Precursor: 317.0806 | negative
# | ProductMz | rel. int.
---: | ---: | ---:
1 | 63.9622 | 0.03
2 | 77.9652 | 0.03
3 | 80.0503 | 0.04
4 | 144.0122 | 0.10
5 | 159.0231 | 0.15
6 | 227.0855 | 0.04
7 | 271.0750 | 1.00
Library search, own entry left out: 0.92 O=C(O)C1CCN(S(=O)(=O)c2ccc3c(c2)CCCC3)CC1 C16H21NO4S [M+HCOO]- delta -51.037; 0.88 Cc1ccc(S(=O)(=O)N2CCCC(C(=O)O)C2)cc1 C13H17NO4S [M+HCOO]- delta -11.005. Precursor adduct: [M+HCOO]-. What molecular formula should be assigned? C11H16N2O4S. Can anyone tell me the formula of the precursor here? C12H17N2O6S-. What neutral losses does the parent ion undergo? CH2O2 (formic acid from the adduct) to 271.0750. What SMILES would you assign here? Cn1ccc(S(=O)(=O)N2CCC(C(=O)O)CC2)c1. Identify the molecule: 1-[(1-methyl-1H-pyrrol-3-yl)sulfonyl]piperidine-4-carboxylic acid. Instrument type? Orbitrap ID-X. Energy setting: merged NCE 15/20/60.
